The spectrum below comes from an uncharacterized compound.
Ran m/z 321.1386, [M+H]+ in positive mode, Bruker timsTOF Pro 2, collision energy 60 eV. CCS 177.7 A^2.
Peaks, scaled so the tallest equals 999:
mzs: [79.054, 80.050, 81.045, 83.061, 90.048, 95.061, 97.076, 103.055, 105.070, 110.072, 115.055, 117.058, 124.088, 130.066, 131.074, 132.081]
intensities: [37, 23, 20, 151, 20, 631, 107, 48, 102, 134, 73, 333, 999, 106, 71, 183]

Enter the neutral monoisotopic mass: 320.1307
What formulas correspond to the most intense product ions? 132.081 C9H10N+, 124.088 C6H10N3+, 117.058 C8H7N+, 95.061 C5H7N2+, 83.061 C4H7N2+
Ion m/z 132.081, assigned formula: C9H10N+
Molecular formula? C15H20N4O2S
Determine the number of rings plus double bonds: 8
Translate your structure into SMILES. CN(Cc1cnn(C)c1)S(=O)(=O)N1CCc2ccccc2C1
